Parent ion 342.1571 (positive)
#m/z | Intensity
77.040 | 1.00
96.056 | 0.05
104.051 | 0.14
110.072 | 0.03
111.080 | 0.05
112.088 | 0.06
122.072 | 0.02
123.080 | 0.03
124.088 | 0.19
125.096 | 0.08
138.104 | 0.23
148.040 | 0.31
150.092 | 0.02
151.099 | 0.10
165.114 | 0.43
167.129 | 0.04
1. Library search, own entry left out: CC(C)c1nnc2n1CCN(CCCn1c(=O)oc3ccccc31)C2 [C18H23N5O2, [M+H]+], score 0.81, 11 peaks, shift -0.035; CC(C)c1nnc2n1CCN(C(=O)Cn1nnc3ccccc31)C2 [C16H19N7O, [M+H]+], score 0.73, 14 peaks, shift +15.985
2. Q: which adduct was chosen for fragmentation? [M+H]+
3. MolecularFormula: C17H19N5O3
4. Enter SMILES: CC(C)c1nnc2n1CCN(C(=O)Cn1c(=O)oc3ccccc31)C2
5. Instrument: Bruker timsTOF Pro 2
6. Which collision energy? 60 eV
7. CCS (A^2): 177.2
